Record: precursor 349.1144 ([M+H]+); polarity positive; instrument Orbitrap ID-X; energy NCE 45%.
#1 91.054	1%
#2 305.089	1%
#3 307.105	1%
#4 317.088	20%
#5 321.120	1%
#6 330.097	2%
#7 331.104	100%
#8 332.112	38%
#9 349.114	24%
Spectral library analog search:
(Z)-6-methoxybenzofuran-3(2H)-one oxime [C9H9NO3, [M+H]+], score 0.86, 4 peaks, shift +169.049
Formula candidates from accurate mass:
C15H16N4O6 (+0.4 ppm), C21H14F2N2O (-0.9 ppm), C14H11F3N8 (+3.6 ppm); 50 CHNOPSFCl formulas within 5 ppm
Give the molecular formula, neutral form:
C21H14F2N2O
Which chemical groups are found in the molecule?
benzene ring; pyridine; aryl fluoride
Annotation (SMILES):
Cc1ccccc1-c1c2nccc(-c3ccc(F)cc3F)c2cc[n+]1[O-]
Name:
p38 MAPK-IN-1
